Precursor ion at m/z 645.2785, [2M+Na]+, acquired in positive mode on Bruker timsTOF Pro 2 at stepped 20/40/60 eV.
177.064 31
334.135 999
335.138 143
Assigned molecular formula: C15H19F2N3O2.
